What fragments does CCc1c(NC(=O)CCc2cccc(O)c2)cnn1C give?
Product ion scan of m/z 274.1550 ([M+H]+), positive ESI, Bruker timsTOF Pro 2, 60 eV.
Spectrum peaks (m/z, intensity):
'70.066','3'|'77.039','100'|'79.055','13'|'80.050','9'|'81.058','3'|'82.066','10'|'83.061','4'|'91.055','23'|'93.070','8'|'95.061','7'|'96.057','3'|'97.077','3'|'103.055','36'|'107.050','85'|'109.064','4'|'109.077','13'|'110.072','9'|'111.080','4'|'121.066','13'|'124.087','10'
Ion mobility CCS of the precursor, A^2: 165.1
